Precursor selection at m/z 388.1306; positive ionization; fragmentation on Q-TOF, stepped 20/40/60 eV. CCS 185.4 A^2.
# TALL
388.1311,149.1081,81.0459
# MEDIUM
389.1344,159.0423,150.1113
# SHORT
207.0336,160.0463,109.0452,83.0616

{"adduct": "[M+H]+", "candidate_formulas": "C18H24F2NO2PS (-0.1 ppm), C17H20F3N3O2S (+1.3 ppm), C13H27FN3O3PS2 (+4.6 ppm), C22H20F3NS (-9.1 ppm); 132 CHNOPSFCl formulas within 10 ppm", "formula": "C17H20F3N3O2S", "fragments": "159.0423 C8H6F3+; 109.0452 C7H6F+", "smiles": "c1cc(CNS(=O)(=O)Cc2cccc(C(F)(F)F)c2)nn1C1CCCC1"}
